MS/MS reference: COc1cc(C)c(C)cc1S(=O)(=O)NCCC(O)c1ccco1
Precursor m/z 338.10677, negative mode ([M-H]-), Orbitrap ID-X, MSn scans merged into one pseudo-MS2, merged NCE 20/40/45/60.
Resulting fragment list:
strong (>30%): 214.05418 [C9H12NO3S-] 338.10586 [C16H20NO5S-] 135.06895
medium (5-30%): 78.97330 [HNO2S-] 77.96545 [NO2S-] 270.07964 [C12H16NO4S-] 79.98110 [H2NO2S-] 61.97051 [NOS-] 67.01856 [C4H3O-] 63.96231 [O2S-]
weak (<5%): 43.01860 [C2H3O-] 41.00289 [C2HO-] 198.03543 182.02814 [C8H8NO2S-] 133.06586 [C9H9O-]
